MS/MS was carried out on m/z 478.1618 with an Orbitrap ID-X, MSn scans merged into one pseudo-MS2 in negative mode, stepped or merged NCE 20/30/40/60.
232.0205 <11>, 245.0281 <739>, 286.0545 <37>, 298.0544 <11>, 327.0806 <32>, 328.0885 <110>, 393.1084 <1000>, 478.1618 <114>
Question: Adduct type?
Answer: [M-H]-
Question: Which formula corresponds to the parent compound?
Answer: C23H25ClF3N5O
Question: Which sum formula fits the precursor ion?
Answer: C23H24ClF3N5O-
Question: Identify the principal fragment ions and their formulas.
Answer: 393.1084 C19H17ClF3N4-; 327.0806 C17H13ClFN4-
Question: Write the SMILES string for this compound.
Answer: FC(F)CN1c2ccc(F)cc2NC(=NC2CCN(C(=O)NC(C)C)C2)c2cc(Cl)ccc21
Question: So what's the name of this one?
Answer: NVS-PAK1-1
